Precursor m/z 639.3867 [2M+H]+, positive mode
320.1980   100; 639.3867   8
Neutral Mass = 319.1896
Formula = C17H25N3O3
Precursor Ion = C34H51N6O6+
Instrument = Bruker timsTOF Pro 2
Collision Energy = 20 eV
Ccs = 247.4
